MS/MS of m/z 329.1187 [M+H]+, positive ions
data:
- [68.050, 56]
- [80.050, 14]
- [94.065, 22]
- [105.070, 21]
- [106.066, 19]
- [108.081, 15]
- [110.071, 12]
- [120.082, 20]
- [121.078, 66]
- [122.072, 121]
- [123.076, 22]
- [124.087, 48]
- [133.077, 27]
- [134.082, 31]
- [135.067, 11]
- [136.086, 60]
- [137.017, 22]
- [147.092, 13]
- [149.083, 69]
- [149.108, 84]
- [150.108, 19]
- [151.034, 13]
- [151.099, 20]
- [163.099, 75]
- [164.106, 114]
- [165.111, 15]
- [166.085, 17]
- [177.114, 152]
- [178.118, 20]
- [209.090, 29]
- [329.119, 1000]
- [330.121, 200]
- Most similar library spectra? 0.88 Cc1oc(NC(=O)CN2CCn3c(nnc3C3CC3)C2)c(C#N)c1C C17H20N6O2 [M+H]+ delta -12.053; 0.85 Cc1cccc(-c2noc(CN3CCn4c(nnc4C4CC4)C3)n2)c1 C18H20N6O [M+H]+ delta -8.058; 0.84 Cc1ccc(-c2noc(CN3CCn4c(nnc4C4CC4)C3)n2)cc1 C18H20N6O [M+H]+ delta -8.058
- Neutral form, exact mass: 328.1106
- Predicted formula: C15H16N6OS
- Molecular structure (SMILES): n12c(nnc1C1CC1)CN(CC(=O)Nc1sccc1C#N)CC2
- MS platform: Bruker timsTOF Pro 2
- Energy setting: 20/40/60 eV combined
- Collision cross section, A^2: 170.1
